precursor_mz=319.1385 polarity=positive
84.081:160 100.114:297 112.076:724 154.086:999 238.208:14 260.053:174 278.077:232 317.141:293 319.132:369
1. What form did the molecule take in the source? [M+H]+
2. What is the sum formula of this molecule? C13H17F3N4O2
3. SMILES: O=C(C)N1CCCC(C(=O)Nc2cc(C(F)(F)F)n(C)n2)C1
4. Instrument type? Bruker timsTOF Pro 2
5. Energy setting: 20 eV
6. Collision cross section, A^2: 164.2
